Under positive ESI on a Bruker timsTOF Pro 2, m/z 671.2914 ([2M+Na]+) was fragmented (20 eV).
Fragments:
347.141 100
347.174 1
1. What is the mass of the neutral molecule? 324.1508
2. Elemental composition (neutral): C16H24N2O3S
